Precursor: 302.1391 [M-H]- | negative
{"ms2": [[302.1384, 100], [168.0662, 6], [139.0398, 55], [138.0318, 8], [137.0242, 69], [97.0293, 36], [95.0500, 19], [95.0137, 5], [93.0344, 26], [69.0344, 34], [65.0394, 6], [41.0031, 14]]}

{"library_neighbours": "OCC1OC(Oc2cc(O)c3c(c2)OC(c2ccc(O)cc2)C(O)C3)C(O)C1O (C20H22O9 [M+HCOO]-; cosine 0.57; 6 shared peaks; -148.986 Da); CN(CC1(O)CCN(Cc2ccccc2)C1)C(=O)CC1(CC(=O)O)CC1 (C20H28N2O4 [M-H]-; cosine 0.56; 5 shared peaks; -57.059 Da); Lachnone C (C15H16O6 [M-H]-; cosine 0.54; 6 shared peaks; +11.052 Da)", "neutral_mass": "303.1471", "formula": "C17H21NO4", "precursor_ion": "C17H20NO4-", "smiles": "CC(Cc1ccc(O)cc1)NCC(O)c1cc(O)cc(O)c1", "name": "fenoterol", "instrument": "Orbitrap ID-X, MSn scans merged into one pseudo-MS2", "collision_energy": "stepped or merged NCE 20/30/40/60"}
